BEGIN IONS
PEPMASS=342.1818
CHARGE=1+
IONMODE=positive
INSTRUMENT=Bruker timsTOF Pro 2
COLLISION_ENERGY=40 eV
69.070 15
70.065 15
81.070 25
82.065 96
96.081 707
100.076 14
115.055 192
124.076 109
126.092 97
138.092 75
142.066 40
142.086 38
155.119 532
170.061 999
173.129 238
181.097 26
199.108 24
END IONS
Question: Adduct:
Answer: [M+H]+
Question: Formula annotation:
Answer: C19H23N3O3
Question: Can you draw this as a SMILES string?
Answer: CNC(=O)CC1(O)CCCN(C(=O)c2ccc(-c3ccccc3)[nH]2)C1
